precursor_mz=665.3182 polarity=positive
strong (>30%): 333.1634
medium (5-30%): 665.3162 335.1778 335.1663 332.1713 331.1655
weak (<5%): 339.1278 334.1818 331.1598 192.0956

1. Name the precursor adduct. [2M+H]+
2. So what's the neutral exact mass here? 332.1558
3. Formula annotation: C18H24N2O2S
4. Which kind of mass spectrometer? Bruker timsTOF Pro 2
5. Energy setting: 20 eV
6. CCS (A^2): 240.0
